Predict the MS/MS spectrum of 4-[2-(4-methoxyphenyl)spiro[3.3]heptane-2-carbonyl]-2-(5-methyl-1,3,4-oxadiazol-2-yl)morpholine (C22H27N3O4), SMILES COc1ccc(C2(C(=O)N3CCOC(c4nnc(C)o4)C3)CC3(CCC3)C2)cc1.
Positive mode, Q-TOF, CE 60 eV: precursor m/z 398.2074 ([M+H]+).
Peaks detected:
Intense (over 30%) | 121.066 [C8H9O+], 133.066 [C9H9O+], 144.058 [C8H6N3+], 145.065 [C10H9O+], 158.074, 159.081 [C11H11O+]
Moderate (5 to 30%) | 91.055 [C7H7+]
